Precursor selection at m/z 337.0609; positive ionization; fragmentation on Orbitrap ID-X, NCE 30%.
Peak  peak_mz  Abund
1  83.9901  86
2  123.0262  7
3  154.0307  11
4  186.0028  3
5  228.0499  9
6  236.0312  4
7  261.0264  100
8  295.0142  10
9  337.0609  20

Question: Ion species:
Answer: [M+H]+
Question: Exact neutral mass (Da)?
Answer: 336.0537
Question: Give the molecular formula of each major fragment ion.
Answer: 295.0142 C11H11N4S3+; 261.0264 C11H9N4S2+; 228.0499 C8H12N4S2+; 154.0307 C5H6N4S+; 123.0262 C7H7S+
Question: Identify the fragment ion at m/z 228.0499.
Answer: C8H12N4S2+
Question: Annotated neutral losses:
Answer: C3H6 (propene) to 295.0142
Question: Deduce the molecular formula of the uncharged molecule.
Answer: C14H16N4S3
Question: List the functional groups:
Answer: thioether, benzene ring
Question: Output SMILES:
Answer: C(C)(C)SCc1nnc2sc(CSc3ccccc3)nn12
